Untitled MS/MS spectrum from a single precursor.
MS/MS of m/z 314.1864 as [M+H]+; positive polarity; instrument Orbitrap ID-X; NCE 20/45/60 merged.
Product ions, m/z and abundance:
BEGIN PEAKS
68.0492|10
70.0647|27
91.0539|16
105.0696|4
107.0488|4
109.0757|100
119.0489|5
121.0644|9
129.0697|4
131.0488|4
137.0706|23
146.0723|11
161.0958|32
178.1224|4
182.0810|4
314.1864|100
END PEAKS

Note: [M+H]+ assumed; M = 314.1864 - 1.0073 = 313.1791 Da.
For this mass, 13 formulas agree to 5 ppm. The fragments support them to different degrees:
C18H23N3O2 +0.3 ppm, 98%
C11H23N9S -1.9 ppm, 63%
C13H24ClN7 +3.0 ppm, 92%
C15H24FN3O3 -3.3 ppm, 97%
Candidate C18H23N3O2 preferred (+0.3 ppm, RDBE 9); candidates such as C15H24FN3O3 achieve the same coverage only with more heteroatom kinds.
Taking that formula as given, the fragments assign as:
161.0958 C11H13O+, loss of C7H11N3O
137.0706 C7H9N2O+, loss of C11H15NO
121.0644 C8H9O+, loss of C10H15N3O
109.0757 C6H9N2+, loss of C12H15NO2
91.0539 C7H7+, loss of C11H17N3O2; benzyl/tropylium
70.0647 C4H8N+, loss of C14H16N2O2; pyrrolinium (proline/pyrrolidine immonium)
68.0492 C4H6N+, loss of C14H18N2O2
Observed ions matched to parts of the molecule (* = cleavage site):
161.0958 *CCCC(*)c1ccc(OC)cc1
137.0706 *C(=O)Cc1c(C)n[nH]c1C
121.0644 *C(*)c1ccc(OC)cc1
109.0757 *Cc1c(C)n[nH]c1C
Record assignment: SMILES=COc1ccc(C2CCCN2C(=O)Cc2c(C)n[nH]c2C)cc1; formula=C18H23N3O2
